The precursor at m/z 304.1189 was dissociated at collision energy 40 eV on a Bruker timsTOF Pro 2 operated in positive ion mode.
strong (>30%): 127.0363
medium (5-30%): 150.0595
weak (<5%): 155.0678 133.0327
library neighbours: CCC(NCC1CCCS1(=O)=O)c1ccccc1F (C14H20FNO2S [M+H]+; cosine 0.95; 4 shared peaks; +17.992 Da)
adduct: [M+H]+
candidate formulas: C10H23Cl2N3O3 (-0.1 ppm), C11H20F3NO3S (+0.1 ppm), C14H19F2NO2S (+3.9 ppm), C15H18N3O2P (-6.7 ppm), C7H16F3N7OS (+8.9 ppm); 35 CHNOPSFCl formulas within 10 ppm
formula: C14H19F2NO2S
precursor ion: C14H20F2NO2S+
rdbe: 5
groups: sulfone, secondary amine, benzene ring, aryl fluoride
smiles: CCC(NCC1CCCS1(=O)=O)c1ccc(F)cc1F
